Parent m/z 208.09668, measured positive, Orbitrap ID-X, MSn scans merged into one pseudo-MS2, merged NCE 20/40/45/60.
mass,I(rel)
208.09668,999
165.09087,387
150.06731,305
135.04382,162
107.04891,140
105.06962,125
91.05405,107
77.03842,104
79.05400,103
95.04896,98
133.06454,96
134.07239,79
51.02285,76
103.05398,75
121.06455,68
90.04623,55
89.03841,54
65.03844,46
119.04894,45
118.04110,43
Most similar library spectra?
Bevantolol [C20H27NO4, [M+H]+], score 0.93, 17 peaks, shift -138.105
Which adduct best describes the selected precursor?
[M+H]+
Neutral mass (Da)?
207.0895
Formula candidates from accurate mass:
C9H15F2NS (+0.4 ppm), C11H13NO3 (-0.7 ppm), C6H14ClN5O (+3.5 ppm), C5H14N5O2P (+4.3 ppm)
What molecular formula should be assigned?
C11H13NO3
For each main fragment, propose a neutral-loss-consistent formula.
165.09087 C10H13O2+; 150.06731 C9H10O2+; 135.04382 C8H7O2+
Chemical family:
Isoquinolines and derivatives
NP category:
Alkaloids; Pseudoalkaloids
Structure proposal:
COc1cc2c(cc1OC)C(=O)NCC2
Q: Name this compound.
Corydaldine
Organisms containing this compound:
Aristolochia littoralis, Aristolochia elegans
